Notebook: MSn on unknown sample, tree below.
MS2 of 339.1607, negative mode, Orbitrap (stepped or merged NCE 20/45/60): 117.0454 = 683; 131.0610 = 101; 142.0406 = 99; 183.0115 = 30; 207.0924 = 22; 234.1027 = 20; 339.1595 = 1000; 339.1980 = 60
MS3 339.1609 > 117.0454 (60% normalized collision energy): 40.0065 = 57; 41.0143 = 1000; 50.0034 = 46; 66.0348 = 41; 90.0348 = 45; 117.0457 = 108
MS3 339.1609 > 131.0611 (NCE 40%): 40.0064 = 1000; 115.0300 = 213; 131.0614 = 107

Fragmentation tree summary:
C22H19N4- -(C14H12N2)-> C8H7N2-
- How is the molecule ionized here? [M-H]-
- Determine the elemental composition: C22H20N4
- Putative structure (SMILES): c1ccc(CNc2nc(NCc3ccccc3)c3ccccc3n2)cc1
- What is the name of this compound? DBeQ
